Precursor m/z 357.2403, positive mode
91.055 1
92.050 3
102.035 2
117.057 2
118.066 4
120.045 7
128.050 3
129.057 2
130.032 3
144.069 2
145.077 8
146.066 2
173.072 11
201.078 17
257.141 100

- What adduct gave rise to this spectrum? [M+H]+
- Neutral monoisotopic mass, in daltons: 356.2325
- Write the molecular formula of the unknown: C19H28N6O
- Deduce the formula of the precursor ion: C19H29N6O+
- What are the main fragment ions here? 257.141 C14H17N4O+; 201.078 C10H9N4O+; 173.072 C10H9N2O+; 145.077 C9H9N2+; 120.045 C7H6NO+
- Give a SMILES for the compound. CN1CCN(C(=O)c2ccc(NCc3cn(C(C)(C)C)nn3)cc2)CC1
- What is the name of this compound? N-[(1-tert-butyl-1H-1,2,3-triazol-4-yl)methyl]-4-(4-methylpiperazine-1-carbonyl)aniline
- Instrument: Bruker timsTOF Pro 2
- CE: 20/40/60 eV combined
- CCS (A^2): 202.5
